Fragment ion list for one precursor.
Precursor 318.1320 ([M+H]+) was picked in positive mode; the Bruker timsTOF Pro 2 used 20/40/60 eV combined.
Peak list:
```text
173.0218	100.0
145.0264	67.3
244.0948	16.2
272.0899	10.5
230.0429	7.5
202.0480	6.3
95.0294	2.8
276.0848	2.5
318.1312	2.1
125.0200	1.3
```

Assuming [M+H]+, subtracting the adduct gives 318.1320 - 1.0073 = 317.1247 Da for the neutral.
Accurate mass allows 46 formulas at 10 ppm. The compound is C15H18F3NO3 (+2.7 ppm, 6 rings plus double bonds).
Fragment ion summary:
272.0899 C13H13F3NO2+, loss of ethanol (C2H6O)
244.0948 C12H13F3NO+, loss of C3H6O2
230.0429 C10H7F3NO2+, loss of C5H12O
202.0480 C9H7F3NO+, loss of C6H12O2
173.0218 C8H4F3O+, loss of C7H15NO2
145.0264 C7H4F3+, loss of C8H15NO3
Output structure CCOC(=O)CN(C(=O)c1ccc(C(F)(F)F)cc1)C(C)C, formula C15H18F3NO3.
